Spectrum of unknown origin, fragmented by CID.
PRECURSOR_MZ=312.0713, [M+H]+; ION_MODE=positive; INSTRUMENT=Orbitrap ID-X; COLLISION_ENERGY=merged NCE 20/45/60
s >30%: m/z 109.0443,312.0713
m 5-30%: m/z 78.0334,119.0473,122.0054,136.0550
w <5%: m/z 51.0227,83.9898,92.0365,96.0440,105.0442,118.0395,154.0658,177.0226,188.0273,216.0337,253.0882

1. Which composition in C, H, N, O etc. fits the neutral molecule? C15H10FN5S
2. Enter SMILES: c1ccncc1-c1nn2c(Cc3ccccc3F)nnc2s1
